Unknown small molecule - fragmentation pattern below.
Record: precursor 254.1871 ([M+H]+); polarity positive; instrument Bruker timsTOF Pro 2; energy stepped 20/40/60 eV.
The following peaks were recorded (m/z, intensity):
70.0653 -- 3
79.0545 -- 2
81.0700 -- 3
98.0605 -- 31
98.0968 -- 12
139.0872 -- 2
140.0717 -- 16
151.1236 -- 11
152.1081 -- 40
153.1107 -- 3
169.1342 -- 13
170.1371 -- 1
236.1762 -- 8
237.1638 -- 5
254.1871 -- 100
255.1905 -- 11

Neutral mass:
253.1790
Precursor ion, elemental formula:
C13H24N3O2+
Note: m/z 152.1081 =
C9H14NO+
Are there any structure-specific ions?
70.0653 = pyrrolinium (proline/pyrrolidine immonium)
Molecular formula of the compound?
C13H23N3O2
Resolved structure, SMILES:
NCC1CCCCN1C(=O)CCN1CCCC1=O
